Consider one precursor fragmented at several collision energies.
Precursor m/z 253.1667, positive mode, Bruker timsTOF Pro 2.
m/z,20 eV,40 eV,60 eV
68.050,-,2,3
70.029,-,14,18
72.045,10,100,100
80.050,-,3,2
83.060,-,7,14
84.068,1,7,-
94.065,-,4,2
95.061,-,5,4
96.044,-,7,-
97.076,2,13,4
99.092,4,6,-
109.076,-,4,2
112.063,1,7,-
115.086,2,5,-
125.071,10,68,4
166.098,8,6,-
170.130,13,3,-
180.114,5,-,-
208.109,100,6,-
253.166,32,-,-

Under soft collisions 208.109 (C10H14N3O2+) leads; under hard collisions 72.045 (C3H6NO+) leads.
Adduct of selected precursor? [M+H]+. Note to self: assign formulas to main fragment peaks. 208.109 C10H14N3O2+; 170.130 C8H16N3O+; 125.071 C6H9N2O+; 97.076 C5H9N2+; 83.060 C4H7N2+; 72.045 C3H6NO+; 70.029 C3H4NO+. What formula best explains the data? C12H20N4O2. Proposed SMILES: Cc1cc(CN2CCN(C(=O)N(C)C)CC2)no1.
